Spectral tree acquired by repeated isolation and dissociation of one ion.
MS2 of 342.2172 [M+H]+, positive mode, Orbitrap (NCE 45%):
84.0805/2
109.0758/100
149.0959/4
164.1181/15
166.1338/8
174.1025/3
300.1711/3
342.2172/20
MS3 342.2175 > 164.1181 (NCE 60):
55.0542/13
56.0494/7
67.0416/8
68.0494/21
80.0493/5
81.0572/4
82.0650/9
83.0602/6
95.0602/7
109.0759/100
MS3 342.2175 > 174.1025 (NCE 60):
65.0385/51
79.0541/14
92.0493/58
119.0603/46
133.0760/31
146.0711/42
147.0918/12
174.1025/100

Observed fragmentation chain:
C20H28N3O2+ -(C11H14O2)-> C9H14N3+
C20H28N3O2+ -(C10H16O2)-> C10H12N3+
Best-fit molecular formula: C20H27N3O2. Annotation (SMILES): C(Oc1ccc(C(C)C)cc1)C(=O)N1CCC(c2cncn2C)CC1.
